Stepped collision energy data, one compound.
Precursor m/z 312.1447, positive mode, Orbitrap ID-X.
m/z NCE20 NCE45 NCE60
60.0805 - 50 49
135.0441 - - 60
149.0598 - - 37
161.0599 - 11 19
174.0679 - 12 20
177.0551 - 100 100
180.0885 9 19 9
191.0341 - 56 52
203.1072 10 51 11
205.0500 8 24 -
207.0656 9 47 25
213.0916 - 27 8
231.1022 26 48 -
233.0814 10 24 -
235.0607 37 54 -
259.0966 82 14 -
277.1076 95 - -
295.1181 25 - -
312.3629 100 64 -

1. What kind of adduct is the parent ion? [M+NH4]+
2. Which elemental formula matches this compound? C15H18O6
3. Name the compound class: Phenylpropanoids and polyketides > Isocoumarins and derivatives
4. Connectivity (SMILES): COc1cc(O)c2c(=O)oc(CC(O)CC(C)O)cc2c1
5. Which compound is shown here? 3-(2,4-dihydroxypentyl)-8-hydroxy-6-methoxyisochromen-1-one
